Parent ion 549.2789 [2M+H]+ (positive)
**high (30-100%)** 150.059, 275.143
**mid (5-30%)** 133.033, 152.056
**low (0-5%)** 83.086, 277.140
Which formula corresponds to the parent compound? C12H22N2O3S. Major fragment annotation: 150.059 C5H12NO2S+; 133.033 C5H9O2S+. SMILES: O=C(NC1CCCCC1)NC1CCCS(=O)(=O)C1. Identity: 3-cyclohexyl-1-(1,1-dioxo-1lambda6-thian-3-yl)urea. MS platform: Bruker timsTOF Pro 2. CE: 20/40/60 eV combined. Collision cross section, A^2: 239.0.
